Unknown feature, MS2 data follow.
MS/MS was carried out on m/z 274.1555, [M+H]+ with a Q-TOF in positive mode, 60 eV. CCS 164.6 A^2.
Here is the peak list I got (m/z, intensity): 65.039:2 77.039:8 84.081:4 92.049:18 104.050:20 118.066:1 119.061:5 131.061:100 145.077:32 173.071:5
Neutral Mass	273.1477
Precursor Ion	C15H20N3O2+
Fragments	145.077 C9H9N2+; 131.061 C8H7N2+; 104.050 C7H6N+
Diagnostic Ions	84.081 = tetrahydropyridinium (piperidine type), 77.039 = phenyl
Formula	C15H19N3O2
Smiles	O=C(CCc1nc2ccccc2[nH]1)N1CCCC(O)C1
